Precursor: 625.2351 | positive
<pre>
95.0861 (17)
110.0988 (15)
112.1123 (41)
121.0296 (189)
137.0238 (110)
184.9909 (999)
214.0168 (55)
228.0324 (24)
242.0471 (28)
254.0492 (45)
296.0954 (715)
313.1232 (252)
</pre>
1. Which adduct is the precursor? [2M+H]+
2. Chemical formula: C14H20N2O4S
3. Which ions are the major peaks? 296.0954 C14H18NO4S+, 254.0492 C11H12NO4S+, 214.0168 C8H8NO4S+, 184.9909 C7H5O4S+, 121.0296 C7H5O2+, 112.1123 C7H14N+
4. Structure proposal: CC(N)C1CCCCN1S(=O)(=O)c1ccc2c(c1)OCO2
5. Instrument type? Bruker timsTOF Pro 2
6. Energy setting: 60 eV
7. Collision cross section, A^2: 245.1
